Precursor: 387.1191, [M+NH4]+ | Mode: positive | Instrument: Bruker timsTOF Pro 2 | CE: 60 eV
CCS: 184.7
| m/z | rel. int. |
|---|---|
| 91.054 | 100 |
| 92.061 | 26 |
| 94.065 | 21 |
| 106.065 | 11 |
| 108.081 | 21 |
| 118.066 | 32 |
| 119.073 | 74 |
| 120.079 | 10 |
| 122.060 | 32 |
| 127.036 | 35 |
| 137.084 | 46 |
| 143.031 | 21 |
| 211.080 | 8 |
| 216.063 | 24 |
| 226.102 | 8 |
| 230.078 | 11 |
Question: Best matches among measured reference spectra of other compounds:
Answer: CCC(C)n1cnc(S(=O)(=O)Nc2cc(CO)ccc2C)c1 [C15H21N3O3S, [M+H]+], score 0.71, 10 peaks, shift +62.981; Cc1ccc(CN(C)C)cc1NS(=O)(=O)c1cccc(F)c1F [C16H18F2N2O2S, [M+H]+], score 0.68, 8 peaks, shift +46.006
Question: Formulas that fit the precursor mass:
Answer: C14H12N9O2P (+0.3 ppm), C17H17F2NO4S (+1.7 ppm), C9H14ClF2N9O3 (-6.4 ppm); 126 CHNOPSFCl formulas within 10 ppm
Question: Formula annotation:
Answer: C17H17F2NO4S
Question: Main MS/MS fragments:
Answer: 137.084 C8H11NO+, 127.036 C7H5F2+, 119.073 C8H9N+, 118.066 C8H8N+, 91.054 C7H7+
Question: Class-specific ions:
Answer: 91.054 = benzyl/tropylium
Question: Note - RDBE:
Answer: 9
Question: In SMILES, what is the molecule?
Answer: c1(S(=O)(=O)Nc2cc(COC(C)=O)ccc2C)cc(C)c(F)cc1F
